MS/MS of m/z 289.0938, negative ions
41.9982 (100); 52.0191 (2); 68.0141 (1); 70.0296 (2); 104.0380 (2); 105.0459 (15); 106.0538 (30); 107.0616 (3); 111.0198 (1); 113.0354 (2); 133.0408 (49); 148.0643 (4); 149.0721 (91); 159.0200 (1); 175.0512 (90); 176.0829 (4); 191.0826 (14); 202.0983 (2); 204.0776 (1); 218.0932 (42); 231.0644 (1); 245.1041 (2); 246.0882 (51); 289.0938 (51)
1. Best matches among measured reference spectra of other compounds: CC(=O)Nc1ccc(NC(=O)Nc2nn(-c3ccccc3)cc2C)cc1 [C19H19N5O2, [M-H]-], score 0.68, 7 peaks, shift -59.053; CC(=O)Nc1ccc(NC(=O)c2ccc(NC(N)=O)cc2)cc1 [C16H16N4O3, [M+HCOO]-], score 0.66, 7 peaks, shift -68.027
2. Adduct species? [M-H]-
3. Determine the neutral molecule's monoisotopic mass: 290.1015
4. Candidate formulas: C9H19FO9 (-0.8 ppm), C9H18F3N2O3P (+1.3 ppm), C13H14N4O4 (-1.5 ppm), C15H21Cl2F (+2.2 ppm), C14H15FN4S (+3.2 ppm); 18 CHNOPSFCl formulas within 5 ppm
5. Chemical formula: C13H14N4O4
6. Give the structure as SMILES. CC(=O)Nc1ccc(NC(=O)CN2CC(=O)NC2=O)cc1
7. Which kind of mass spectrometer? Orbitrap ID-X, MSn scans merged into one pseudo-MS2
8. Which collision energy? merged NCE 20/30/40/60
